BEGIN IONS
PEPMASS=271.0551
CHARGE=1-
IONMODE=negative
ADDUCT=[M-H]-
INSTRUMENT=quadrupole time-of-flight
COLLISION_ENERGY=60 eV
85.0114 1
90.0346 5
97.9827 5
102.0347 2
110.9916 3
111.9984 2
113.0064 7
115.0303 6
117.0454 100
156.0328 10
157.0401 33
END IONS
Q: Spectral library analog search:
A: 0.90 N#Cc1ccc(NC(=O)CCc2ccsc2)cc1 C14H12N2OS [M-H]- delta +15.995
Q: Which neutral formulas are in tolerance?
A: C12H6F2N6 (+0.6 ppm), C10H15ClF2O4 (-1.2 ppm), C14H12N2O2S (+1.6 ppm), C9H13ClN6S (+4.7 ppm), C9H18FO4PS (-8.7 ppm); 40 CHNOPSFCl formulas within 10 ppm
Q: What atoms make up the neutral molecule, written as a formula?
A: C14H12N2O2S
Q: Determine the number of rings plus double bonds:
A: 10
Q: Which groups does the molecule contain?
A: amide, nitrile, thioether, benzene ring, furan
Q: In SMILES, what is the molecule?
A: Cc1occc1SCC(=O)Nc1ccc(C#N)cc1
